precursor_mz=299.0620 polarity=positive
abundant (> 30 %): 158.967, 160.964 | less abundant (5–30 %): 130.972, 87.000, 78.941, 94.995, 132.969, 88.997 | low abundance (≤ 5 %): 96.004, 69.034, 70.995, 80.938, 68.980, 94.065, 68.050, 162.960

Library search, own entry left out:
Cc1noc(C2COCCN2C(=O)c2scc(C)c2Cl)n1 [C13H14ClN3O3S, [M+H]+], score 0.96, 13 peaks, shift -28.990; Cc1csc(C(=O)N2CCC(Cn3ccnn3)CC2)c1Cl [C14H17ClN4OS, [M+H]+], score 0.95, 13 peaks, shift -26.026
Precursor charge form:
[M+H]+
From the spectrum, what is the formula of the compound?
C13H15ClN2O2S
What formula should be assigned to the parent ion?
C13H16ClN2O2S+
Peak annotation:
158.967 C6H4ClOS+, 130.972 C5H4ClS+, 96.004 C5H4S+, 94.995 C5H3S+, 69.034 C4H5O+
Q: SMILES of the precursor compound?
C1CC1C(=O)NC1CN(C(=O)c2scc(C)c2Cl)C1
Substance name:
N-[1-(3-chloro-4-methylthiophene-2-carbonyl)azetidin-3-yl]cyclopropanecarboxamide
Instrument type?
Bruker timsTOF Pro 2
Collision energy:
60 eV
Collision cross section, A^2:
166.3
